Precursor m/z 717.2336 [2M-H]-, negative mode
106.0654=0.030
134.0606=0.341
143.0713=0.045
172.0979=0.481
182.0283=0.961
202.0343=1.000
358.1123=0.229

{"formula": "C16H22FNO5S", "precursor_ion": "C32H43F2N2O10S2-", "fragments": "202.0343 C8H9FNO2S-; 182.0283 C8H8NO2S-; 172.0979 C8H14NO3-; 143.0713 C7H11O3-; 134.0606 C8H8NO-; 106.0654 C7H8N-", "smiles": "Cc1ccc(CS(=O)(=O)NCC(C(=O)O)C2CCOCC2)c(F)c1", "name": "3-[(2-fluoro-4-methylphenyl)methanesulfonamido]-2-(oxan-4-yl)propanoic acid", "instrument": "Bruker timsTOF Pro 2", "collision_energy": "60 eV", "ccs": "247.5"}
